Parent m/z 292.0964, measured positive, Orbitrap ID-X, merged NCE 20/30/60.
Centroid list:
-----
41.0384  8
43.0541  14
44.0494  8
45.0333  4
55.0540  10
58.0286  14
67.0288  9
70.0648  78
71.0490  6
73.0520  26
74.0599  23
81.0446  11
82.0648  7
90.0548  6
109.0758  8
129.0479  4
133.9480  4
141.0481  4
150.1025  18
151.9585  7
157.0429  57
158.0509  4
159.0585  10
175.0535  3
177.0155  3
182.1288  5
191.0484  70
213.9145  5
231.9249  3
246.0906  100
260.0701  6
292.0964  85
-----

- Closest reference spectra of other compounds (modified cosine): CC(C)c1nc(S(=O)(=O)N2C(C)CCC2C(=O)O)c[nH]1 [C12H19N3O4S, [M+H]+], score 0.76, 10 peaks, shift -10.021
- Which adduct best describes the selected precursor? [M+H]+
- Molecular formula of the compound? C10H17N3O5S
- Formula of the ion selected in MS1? C10H18N3O5S+
- What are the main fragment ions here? 246.0906 C9H16N3O3S+, 157.0429 C6H9N2OS+, 74.0599 C3H8NO+, 73.0520 C3H7NO+, 43.0541 C3H7+
- NEUTRAL_LOSSES: CH2O2 (formic acid (or H2O + CO)) to 246.0906
- Give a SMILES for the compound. COCC(NS(=O)(=O)c1cnc(C(C)C)[nH]1)C(=O)O
